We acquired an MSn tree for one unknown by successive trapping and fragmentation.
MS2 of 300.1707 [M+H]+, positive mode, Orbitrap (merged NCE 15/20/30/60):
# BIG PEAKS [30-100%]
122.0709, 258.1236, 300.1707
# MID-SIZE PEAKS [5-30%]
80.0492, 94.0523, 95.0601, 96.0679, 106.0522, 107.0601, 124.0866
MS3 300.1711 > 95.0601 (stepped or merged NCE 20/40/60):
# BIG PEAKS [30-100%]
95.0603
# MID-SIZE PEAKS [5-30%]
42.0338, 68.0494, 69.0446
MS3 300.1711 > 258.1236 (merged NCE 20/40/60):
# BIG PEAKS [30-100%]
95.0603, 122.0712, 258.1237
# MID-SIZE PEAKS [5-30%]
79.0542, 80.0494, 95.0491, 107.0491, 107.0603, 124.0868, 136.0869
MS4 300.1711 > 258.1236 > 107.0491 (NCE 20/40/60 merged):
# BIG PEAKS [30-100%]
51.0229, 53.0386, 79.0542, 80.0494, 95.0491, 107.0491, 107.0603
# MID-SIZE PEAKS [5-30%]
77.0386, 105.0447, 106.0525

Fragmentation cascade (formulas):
C17H22N3O2+ -(C12H15NO2)-> C5H7N2+
C17H22N3O2+ -(C3H6)-> C14H16N3O2+ -(C7H9N3O)-> C7H7O+
1. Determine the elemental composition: C17H21N3O2
2. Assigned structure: CC(C)c1ccccc1OCC(=O)N1CCc2[nH]ncc2C1
